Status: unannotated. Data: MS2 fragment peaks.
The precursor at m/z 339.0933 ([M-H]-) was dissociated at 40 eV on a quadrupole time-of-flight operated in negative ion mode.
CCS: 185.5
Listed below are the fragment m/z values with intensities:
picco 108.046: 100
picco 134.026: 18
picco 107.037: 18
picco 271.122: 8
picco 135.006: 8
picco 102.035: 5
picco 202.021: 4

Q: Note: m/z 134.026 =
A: C7H4NO2-
Q: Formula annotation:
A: C17H16N4O2S
Q: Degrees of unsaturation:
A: 12
Q: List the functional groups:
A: amide, phenol, aniline nitrogen, benzene ring, pyrrolidine, thiophene, pyrimidine
Q: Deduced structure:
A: O=C(Nc1ccccc1O)C1CCCN1c1ncnc2sccc12
